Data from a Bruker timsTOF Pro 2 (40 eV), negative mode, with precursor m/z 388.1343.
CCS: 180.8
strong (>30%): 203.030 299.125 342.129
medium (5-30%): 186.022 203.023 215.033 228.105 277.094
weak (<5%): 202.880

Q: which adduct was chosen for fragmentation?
[M+HCOO]-
Candidate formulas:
C13H24F3N3S2 (-0.8 ppm), C15H22FN3O3S (-1.4 ppm), C14H21N3O7 (-5.4 ppm), C15H17N7O3 (-9.3 ppm); 60 CHNOPSFCl formulas within 10 ppm
Provide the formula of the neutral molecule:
C15H22FN3O3S
How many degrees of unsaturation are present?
6
Substructure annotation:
amide, aniline nitrogen, sulfonamide, benzene ring, aryl fluoride
Give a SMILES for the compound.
CNS(=O)(=O)c1ccc(N2CCCC(CC(N)=O)CC2)c(F)c1
